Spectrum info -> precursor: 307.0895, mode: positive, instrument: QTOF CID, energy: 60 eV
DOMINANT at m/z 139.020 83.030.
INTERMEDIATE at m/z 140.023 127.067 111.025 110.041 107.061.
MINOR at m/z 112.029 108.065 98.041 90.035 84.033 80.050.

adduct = [M+H]+
formula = C15H12F2N2O3
fragments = 111.025 C6H4FO+; 107.061 C6H7N2+
smiles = CC(=O)Nc1cc(NC(=O)c2ccc(O)cc2F)ccc1F
